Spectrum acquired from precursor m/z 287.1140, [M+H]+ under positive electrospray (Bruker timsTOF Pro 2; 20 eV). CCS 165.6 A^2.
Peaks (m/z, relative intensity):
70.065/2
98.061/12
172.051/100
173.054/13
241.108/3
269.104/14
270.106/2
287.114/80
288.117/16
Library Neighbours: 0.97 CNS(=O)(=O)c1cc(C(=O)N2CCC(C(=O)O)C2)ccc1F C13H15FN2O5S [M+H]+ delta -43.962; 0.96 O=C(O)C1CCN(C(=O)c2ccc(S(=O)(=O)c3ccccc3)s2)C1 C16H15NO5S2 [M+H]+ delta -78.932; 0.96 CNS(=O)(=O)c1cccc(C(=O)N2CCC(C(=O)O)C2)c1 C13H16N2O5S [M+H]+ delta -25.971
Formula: C14H14N4O3
Rdbe: 10
Smiles: C1(C(=O)O)CCN(C(=O)c2cnn(-c3ccccc3)n2)C1
